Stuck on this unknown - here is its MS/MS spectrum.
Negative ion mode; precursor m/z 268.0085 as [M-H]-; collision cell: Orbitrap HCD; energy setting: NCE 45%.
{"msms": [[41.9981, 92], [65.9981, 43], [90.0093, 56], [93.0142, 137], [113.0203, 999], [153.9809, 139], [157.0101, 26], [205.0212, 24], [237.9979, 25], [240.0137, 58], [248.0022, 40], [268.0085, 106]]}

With [M-H]- as the ion type, we get M = 268.0085 + 1.0073 = 269.0158.
Tolerance 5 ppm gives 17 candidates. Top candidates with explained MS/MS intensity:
C9H10F3NOS2 +0.7 ppm, 78%
C10H6F2N3O2P -2.9 ppm, 100%
C11H6ClF2N3O -3.6 ppm, 98%
C8H6F3NO6 +3.9 ppm, 79%
C8H9F2NO5S -4.4 ppm, 97%
The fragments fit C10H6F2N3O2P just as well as C11H6ClF2N3O, but the true formula is C11H6ClF2N3O (-3.6 ppm, RDBE 9).
Top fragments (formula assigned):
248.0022 C11H4ClFN3O-, loss of hydrogen fluoride (FH)
240.0137 C10H5ClF2N3-, loss of carbon monoxide (CO)
153.9809 C5HClN3O-, loss of C6H4F2
113.0203 C6H3F2-, loss of C5H2ClN3O
93.0142 C6H2F-, loss of C5H3ClFN3O
90.0093 C4N3-, loss of C7H5ClF2O
41.9981 CNO-, loss of C10H5ClF2N2; cyanate
Candidate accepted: O=C(Nc1cnc(Cl)nc1)c1ccc(F)c(F)c1, C11H6ClF2N3O.
